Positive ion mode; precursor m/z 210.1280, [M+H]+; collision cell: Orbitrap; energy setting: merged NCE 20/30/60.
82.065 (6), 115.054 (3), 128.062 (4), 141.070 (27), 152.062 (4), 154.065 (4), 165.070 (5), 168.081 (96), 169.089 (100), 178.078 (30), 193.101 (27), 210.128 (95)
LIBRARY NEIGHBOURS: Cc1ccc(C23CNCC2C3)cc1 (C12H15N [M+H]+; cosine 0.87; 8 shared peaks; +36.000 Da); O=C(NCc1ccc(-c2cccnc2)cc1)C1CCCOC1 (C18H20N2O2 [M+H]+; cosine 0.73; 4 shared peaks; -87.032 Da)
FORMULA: C15H15N
SMILES: C1NCC2CC12c1ccc2ccccc2c1
NAME: Centanafadine
